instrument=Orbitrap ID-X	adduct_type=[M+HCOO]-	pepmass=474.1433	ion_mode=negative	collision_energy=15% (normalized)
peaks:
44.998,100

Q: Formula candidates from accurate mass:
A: C18H22F3N5O2S (+1.1 ppm), C14H21FN9O4P (+3.0 ppm), C11H25FN9O4PS (-4.9 ppm); 92 CHNOPSFCl formulas within 5 ppm
Q: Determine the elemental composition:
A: C18H22F3N5O2S
Q: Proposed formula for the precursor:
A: C19H23F3N5O4S-
Q: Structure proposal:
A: CC(C)n1cnc(S(=O)(=O)N2CCC3CN(c4ccc(C(F)(F)F)cn4)CC32)c1
